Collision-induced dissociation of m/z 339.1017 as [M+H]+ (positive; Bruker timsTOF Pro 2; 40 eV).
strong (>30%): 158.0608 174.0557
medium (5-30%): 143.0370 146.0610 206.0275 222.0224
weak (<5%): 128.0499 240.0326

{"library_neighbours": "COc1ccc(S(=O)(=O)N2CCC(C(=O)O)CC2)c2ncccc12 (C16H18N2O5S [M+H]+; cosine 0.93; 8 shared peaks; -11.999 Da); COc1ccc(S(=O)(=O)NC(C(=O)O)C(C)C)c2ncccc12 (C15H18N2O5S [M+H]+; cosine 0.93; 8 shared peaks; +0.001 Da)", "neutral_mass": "338.0936", "formula": "C15H18N2O5S", "fragments": "222.0224 C10H8NO3S+, 158.0608 C10H8NO+, 146.0610 C9H8NO+", "groups": "carboxylic acid, methoxy, sulfonamide, benzene ring, pyridine", "smiles": "c1cc(OC)c2cccnc2c1S(=O)(=O)NC(CCC)C(=O)O", "name": "2-(5-methoxyquinoline-8-sulfonamido)pentanoic acid"}
